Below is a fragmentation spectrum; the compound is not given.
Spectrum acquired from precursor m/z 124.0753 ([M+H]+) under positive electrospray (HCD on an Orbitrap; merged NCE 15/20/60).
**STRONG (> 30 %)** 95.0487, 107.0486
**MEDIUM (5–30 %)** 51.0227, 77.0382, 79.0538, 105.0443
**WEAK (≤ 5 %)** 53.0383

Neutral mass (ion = [M+H]+): 124.0753 - 1.0073 = 123.0680 Da.
Note: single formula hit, C7H9NO, err -3.2 ppm, RDBE 4 (window 5 ppm).
Taking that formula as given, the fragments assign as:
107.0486 C7H7O+, loss of ammonia (H3N)
95.0487 C6H7O+, loss of CH3N
79.0538 C6H7+, loss of CH3NO
77.0382 C6H5+, loss of CH5NO; phenyl
Which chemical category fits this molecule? Benzene and substituted derivatives
Where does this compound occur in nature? Reseda odorata, Fagopyrum esculentum
The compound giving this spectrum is 2-(Aminomethyl)phenol, C7H9NO, SMILES NCc1ccccc1O.
